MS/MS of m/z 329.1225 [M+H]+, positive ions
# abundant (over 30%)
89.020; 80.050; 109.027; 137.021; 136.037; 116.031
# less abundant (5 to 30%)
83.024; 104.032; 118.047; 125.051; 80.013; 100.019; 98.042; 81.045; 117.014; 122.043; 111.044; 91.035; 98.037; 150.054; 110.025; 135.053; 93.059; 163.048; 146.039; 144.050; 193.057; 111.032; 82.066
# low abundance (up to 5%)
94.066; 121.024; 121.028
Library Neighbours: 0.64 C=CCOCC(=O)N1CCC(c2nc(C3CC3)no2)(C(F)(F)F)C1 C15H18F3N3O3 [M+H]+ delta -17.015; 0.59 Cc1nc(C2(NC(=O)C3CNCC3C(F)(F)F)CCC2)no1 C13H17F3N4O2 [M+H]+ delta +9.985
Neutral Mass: 328.1147
Formula: C14H15F3N4O2
Fragments: 135.053 C7H7N2O+; 121.024 C5H4F3+; 91.035 C4H5F2+; 89.020 C4H3F2+; 83.024 C3H3N2O+; 81.045 C4H5N2+; 80.050 C5H6N+; 80.013 C4H2NO+
Smiles: Cc1noc(C2(C(F)(F)F)CCN(C(=O)C3(C#N)CCC3)C2)n1
Instrument: Bruker timsTOF Pro 2
Collision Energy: 60 eV
Ccs: 162.5
